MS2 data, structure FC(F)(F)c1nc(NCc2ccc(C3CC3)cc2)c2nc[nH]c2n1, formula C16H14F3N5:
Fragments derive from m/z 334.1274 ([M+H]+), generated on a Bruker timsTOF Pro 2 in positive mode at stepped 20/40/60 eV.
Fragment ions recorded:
91.0545/0.368 [C7H7+] 103.0545/0.027 [C8H7+] 115.0544/0.122 [C9H7+] 116.0623/0.208 128.0622/0.029 129.0702/0.084 [C10H9+]
131.0859/1.000 [C10H11+] 334.1285/0.399 [C16H15F3N5+]
CCS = 173.7
